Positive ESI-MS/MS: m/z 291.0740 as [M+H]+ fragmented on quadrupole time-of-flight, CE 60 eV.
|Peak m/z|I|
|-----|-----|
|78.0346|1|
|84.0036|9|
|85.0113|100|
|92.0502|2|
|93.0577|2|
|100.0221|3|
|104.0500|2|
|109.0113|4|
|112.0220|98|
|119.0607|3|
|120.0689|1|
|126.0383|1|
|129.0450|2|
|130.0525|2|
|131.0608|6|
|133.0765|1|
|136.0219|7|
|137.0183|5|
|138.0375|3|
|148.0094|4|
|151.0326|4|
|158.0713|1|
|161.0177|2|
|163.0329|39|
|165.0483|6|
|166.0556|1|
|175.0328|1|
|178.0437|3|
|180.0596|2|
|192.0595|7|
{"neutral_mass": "290.0660", "precursor_ion": "C13H15N4S2+", "fragments": "192.0595 C9H10N3S+; 163.0329 C8H7N2S+; 112.0220 C5H6NS+", "formula": "C13H14N4S2", "rdbe": "9", "groups": "aniline nitrogen; thiophene; thiazole; pyrimidine", "name": "5,6-dimethyl-N-[2-(1,3-thiazol-4-yl)ethyl]thieno[2,3-d]pyrimidin-4-amine", "smiles": "s1cnc(CCNc2ncnc3sc(C)c(C)c23)c1"}
